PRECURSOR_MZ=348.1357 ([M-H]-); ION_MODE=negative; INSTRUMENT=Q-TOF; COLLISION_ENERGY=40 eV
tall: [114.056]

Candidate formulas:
C20H19N3O3 (+1.0 ppm), C10H25FN3O7P (+4.5 ppm), C18H16FN7 (-6.1 ppm), C10H22F3N5O3S (+9.8 ppm); 65 CHNOPSFCl formulas within 10 ppm
Write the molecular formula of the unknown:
C20H19N3O3
Q: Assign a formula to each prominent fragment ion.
114.056 C5H8NO2-
What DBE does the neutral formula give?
13
Proposed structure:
N(Cc1ccc(-c2ccccc2C#N)cc1)C(=O)N1CCC(C(=O)O)C1
